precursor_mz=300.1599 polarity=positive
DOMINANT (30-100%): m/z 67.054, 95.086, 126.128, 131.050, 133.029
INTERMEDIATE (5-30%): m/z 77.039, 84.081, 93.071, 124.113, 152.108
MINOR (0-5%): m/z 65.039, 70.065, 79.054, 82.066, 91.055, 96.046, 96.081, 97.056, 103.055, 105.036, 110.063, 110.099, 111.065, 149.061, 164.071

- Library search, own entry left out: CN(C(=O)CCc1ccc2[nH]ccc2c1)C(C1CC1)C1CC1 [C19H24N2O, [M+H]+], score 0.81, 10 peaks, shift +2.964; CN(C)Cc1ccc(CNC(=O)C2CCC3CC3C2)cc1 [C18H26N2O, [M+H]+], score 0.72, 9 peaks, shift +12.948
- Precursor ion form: [M+H]+
- MONOISOTOPIC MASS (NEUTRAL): 299.1521
- Possible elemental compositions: C18H21NO3 (+1.6 ppm), C15H22FNO4 (-2.2 ppm), C11H26NO6P (+9.5 ppm); 26 CHNOPSFCl formulas within 10 ppm
- Chemical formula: C18H21NO3
- Fingerprint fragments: 91.055 = benzyl/tropylium; 77.039 = phenyl
- Proposed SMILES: CN(C(=O)CC1OC(=O)c2ccccc21)C(C1CC1)C1CC1
- Instrument: Bruker timsTOF Pro 2
- Collision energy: 40 eV
- CCS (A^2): 166.9
